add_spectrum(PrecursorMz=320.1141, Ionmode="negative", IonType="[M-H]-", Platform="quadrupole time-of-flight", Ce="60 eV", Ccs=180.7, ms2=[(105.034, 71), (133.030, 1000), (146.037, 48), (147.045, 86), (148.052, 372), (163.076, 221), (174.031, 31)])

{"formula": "C16H19NO6", "fragments": "163.076 C10H11O2-, 148.052 C9H8O2-, 133.030 C8H5O2-", "smiles": "C1CN(C(=O)C2COc3cc(OC)ccc3C2)C(C(=O)O)CO1"}
